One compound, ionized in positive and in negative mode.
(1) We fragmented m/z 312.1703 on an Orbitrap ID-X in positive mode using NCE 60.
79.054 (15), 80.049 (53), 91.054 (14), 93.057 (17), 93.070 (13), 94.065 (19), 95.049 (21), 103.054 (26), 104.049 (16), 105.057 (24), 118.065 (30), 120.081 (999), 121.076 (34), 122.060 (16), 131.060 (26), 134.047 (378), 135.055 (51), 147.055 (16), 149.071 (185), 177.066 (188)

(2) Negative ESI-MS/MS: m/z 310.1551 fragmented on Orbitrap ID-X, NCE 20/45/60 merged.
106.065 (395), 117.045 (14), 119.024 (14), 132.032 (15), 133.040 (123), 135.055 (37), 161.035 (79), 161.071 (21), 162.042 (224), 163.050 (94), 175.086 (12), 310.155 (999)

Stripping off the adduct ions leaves 311.1630 from 312.1703 as [M+H]+; 311.1624 from 310.1551 as [M-H]-.
FORMULA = C18H21N3O2
FRAGMENTS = from the [M-H]- precursor, 163.050 C8H7N2O2-; 162.042 C8H6N2O2-; 161.035 C8H5N2O2-; 133.040 C7H5N2O-; 106.065 C7H8N-
SMILES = CN(CCCNc1cccc2c1NC(=O)CO2)c1ccccc1
